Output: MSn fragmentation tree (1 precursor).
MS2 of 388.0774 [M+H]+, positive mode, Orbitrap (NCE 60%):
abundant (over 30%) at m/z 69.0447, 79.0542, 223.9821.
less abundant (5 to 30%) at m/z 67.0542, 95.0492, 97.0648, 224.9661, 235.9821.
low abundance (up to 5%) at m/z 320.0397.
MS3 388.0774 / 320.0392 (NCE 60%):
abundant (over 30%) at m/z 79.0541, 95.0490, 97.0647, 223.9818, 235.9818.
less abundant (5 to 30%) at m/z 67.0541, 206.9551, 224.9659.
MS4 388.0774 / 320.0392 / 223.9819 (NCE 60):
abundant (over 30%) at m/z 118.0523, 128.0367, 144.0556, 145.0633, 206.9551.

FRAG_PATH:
C17H19BrN5O+, minus C3H4N2 gives C14H15BrN3O+, minus C6H8O gives C8H7BrN3+
1. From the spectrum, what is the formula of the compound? C17H18BrN5O
2. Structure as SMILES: OC1CC(Cn2ccnc2)CC1Nc1nccc2c(Br)cncc12
